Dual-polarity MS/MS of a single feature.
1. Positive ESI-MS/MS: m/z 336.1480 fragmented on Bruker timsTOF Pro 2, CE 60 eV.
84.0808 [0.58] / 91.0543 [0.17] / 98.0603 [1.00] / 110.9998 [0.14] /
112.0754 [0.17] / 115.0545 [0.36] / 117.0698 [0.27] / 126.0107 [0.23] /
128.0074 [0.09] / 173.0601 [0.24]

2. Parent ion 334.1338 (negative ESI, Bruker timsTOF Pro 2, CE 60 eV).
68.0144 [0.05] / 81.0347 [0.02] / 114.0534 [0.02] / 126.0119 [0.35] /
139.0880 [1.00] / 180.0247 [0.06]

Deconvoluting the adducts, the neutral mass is 335.1407 from 336.1480 as [M+H]+, 335.1411 from 334.1338 as [M-H]-.
FORMULA: C17H22ClN3O2
FRAGMENTS: from the [M-H]- precursor, 139.0880 C7H11N2O-, 126.0119 C6H5ClN-, 68.0144 C3H2NO-
SMILES: O=C(Nc1cccc(Cl)c1)C1CCCN(C(=O)N2CCCC2)C1
